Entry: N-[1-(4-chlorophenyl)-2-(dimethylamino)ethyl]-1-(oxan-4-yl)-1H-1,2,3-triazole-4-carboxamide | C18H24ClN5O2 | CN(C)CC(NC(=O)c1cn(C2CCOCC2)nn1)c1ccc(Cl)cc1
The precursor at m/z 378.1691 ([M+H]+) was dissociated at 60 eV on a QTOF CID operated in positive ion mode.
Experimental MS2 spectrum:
up to 5%: m/z 96.0197
5 to 30%: m/z 91.0546 / 103.0545 / 104.0622 / 105.0698 / 118.0659 / 119.0735 / 125.0159 / 130.0655 / 131.0733 / 137.0159 / 139.0314 / 144.0815 / 154.0428 / 166.0418
over 30%: m/z 132.0812 / 146.0970 / 147.1046 / 167.0501 / 182.0737
CCS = 201.5
